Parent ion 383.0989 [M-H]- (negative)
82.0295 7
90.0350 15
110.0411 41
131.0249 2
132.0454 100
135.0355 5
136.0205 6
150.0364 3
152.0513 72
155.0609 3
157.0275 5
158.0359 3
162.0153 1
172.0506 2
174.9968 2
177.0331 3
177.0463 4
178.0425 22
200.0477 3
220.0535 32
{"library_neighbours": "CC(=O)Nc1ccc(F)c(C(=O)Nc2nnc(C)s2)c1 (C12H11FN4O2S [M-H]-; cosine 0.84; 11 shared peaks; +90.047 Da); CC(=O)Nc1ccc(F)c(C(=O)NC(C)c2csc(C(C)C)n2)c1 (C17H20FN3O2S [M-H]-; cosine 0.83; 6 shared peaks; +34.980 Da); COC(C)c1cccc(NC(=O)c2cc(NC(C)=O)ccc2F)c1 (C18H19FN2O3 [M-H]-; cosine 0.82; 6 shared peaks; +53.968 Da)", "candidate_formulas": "C19H17FN4O2S (+1.4 ppm), C12H14F2N10OS (+5.5 ppm), C16H21N2O7P (-6.4 ppm), C18H22Cl2F4 (+7.0 ppm); 164 CHNOPSFCl formulas within 10 ppm", "formula": "C19H17FN4O2S", "precursor_ion": "C19H16FN4O2S-", "smiles": "CC(=O)Nc1ccc(F)c(C(=O)Nc2nnc(-c3ccc(C)cc3C)s2)c1", "instrument": "Bruker timsTOF Pro 2", "collision_energy": "60 eV", "ccs": "201.8"}
